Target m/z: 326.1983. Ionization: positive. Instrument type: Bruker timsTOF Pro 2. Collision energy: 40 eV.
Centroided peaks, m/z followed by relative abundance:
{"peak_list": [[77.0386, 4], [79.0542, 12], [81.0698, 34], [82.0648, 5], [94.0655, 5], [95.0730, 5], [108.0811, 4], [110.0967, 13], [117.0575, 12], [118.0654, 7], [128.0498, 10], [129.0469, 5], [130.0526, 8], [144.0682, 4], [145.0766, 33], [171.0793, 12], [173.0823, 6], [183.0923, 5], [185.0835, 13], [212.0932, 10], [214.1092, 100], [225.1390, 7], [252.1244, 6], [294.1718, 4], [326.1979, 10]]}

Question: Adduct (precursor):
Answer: [M+H]+
Question: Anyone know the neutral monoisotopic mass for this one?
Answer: 325.1903
Question: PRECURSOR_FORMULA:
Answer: C18H24N5O+
Question: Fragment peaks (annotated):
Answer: 252.1244 C14H14N5+; 214.1092 C11H12N5+; 212.0932 C11H10N5+; 185.0835 C10H9N4+; 110.0967 C7H12N+; 95.0730 C6H9N+; 81.0698 C6H9+; 79.0542 C6H7+
Question: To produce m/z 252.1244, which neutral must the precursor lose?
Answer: C4H10O
Question: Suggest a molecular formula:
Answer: C18H23N5O
Question: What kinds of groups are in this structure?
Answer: methoxy, aniline nitrogen, benzene ring
Question: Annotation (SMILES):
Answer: COC1CCC(N(C)c2nn3c(C)nnc3c3ccccc23)CC1
